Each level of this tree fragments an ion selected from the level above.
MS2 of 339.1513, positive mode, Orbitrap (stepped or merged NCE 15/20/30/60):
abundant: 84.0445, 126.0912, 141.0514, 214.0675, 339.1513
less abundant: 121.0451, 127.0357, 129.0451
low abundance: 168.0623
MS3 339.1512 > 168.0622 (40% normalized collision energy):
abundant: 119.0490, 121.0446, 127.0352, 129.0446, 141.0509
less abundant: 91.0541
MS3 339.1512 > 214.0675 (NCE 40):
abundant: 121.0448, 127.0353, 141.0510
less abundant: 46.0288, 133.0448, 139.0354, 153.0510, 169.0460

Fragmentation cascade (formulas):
C17H21F2N2O3+ -(C8H13NO3)-> C9H8F2N+
C17H21F2N2O3+ -(C7H11NO)-> C10H10F2NO2+
1. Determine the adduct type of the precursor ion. [M+H]+
2. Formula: C17H20F2N2O3
3. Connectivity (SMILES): CC(C)N1C(=O)CCC1C(=O)NC1(c2c(F)cccc2F)COC1
4. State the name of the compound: (2S)-N-[3-(2,6-difluorophenyl)oxetan-3-yl]-5-oxo-1-(propan-2-yl)pyrrolidine-2-carboxamide
